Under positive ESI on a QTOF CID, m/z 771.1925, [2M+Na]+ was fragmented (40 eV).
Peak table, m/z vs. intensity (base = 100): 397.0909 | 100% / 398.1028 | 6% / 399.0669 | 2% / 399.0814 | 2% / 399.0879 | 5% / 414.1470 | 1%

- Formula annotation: C18H16F2N4OS
